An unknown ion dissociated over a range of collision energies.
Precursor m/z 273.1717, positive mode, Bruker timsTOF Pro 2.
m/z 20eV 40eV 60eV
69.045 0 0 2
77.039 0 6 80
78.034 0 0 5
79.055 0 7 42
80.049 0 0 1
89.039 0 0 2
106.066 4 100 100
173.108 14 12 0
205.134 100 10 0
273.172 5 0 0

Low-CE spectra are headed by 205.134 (C12H17N2O+); high-CE spectra are headed by 106.066 (C7H8N+).
{"adduct": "[M+H]+", "fragments": "205.134 C12H17N2O+, 173.108 C11H13N2+, 106.066 C7H8N+, 77.039 C6H5+", "formula": "C15H20N4O", "smiles": "COC1CC(c2ncc[nH]2)N(Cc2cncc(C)c2)C1"}
